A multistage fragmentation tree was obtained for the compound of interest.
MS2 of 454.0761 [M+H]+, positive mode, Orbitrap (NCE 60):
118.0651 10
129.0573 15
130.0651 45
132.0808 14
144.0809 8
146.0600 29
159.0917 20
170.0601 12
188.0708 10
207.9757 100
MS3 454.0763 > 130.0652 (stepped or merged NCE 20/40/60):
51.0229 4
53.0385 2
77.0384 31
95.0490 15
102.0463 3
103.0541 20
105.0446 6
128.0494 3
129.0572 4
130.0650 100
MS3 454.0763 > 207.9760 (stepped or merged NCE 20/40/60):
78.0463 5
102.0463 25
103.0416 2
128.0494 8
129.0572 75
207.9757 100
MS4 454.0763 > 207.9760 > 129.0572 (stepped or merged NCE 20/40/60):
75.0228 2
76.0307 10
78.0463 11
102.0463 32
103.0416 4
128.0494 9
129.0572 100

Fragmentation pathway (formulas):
C22H21BrN3O3+ -(C13H13BrN2O3)-> C9H8N+
C22H21BrN3O3+ -(C13H14N2O3)-> C9H7BrN+ -(Br)-> C9H7N+
1. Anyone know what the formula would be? C22H20BrN3O3
2. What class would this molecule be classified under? Organic acids and derivatives / Carboxylic acids and derivatives
3. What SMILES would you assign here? O=C(CCn1ccc2ccc(Br)cc21)NC(Cc1c[nH]c2ccccc12)C(=O)O
